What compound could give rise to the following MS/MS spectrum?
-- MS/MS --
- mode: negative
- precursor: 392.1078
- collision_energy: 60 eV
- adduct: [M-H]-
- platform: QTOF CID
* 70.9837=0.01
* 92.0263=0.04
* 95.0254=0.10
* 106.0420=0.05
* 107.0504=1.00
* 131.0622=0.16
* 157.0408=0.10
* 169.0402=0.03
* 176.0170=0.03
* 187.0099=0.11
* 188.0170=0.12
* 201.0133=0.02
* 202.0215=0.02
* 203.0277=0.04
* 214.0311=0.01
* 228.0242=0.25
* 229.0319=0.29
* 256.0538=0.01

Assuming [M-H]-, subtracting the adduct gives 392.1078 + 1.0073 = 393.1151 Da for the neutral.
Formula: C21H19N3O3S, +0.9 ppm, RDBE 14 (one of 147 candidates at 10 ppm).
The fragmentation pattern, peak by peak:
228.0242 C11H6N3OS-, loss of C10H12O2
203.0277 C10H7N2OS-, loss of C11H11NO2
187.0099 C10H5NOS-, loss of C11H13N2O2
107.0504 C7H7O-, loss of C14H11N3O2S
Substructure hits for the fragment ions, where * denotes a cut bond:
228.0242 *Nc1nc(-c2ccc3c(c2)CC(=O)N3)cs1
107.0504 *Oc1cccc(C)c1
Structure: Cc1cccc(OC(C)C(=O)Nc2nc(-c3ccc4c(c3)CC(=O)N4)cs2)c1 (C21H19N3O3S).
